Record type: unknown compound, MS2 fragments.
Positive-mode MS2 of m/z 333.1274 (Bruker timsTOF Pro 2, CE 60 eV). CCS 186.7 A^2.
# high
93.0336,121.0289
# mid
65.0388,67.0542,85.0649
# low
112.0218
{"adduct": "[M+H]+", "formula": "C17H20N2O3S", "smiles": "C1CCC(COc2ccc(C(=O)NCCc3cscn3)cc2)O1"}
